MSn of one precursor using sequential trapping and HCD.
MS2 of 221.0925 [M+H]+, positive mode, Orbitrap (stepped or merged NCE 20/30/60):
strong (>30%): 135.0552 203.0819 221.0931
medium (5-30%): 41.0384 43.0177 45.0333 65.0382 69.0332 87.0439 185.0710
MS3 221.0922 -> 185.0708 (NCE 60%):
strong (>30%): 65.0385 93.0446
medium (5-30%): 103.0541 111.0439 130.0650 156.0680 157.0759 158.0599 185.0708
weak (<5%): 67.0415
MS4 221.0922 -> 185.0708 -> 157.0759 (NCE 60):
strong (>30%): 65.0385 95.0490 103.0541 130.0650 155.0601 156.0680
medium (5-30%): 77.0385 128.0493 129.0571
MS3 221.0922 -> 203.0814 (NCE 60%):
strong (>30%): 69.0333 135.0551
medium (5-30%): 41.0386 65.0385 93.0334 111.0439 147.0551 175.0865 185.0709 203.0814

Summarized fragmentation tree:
C11H13N2O3+ -(H4O2)-> C11H9N2O+ -(CO)-> C10H9N2+
C11H13N2O3+ -(H2O)-> C11H11N2O2+
1. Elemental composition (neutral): C11H12N2O3
2. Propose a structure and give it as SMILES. c1(NCCCC(=O)O)nc2ccccc2o1
